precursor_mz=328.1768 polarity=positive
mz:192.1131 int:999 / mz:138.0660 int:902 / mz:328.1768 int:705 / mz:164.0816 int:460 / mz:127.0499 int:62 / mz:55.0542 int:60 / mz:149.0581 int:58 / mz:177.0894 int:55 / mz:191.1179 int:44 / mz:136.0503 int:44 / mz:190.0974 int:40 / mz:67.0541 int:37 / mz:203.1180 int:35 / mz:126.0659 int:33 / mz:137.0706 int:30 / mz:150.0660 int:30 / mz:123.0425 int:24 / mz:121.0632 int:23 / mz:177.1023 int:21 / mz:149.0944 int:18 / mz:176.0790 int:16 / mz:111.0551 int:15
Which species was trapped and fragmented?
[M+H]+
Monoisotopic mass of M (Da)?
327.1695
Determine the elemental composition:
C17H21N5O2
Proposed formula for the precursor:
C17H22N5O2+
Fragment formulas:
192.1131 C10H14N3O+; 164.0816 C8H10N3O+; 149.0581 C7H7N3O+; 138.0660 C6H8N3O+; 55.0542 C4H7+
Translate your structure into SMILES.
N1(c2ncc(OC)cn2)CCC(COc2ccc(C3CC3)nn2)C1
Name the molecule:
3-cyclopropyl-6-{[1-(5-methoxypyrimidin-2-yl)pyrrolidin-3-yl]methoxy}pyridazine
Instrument:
Orbitrap ID-X
Collision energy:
merged NCE 20/30/60
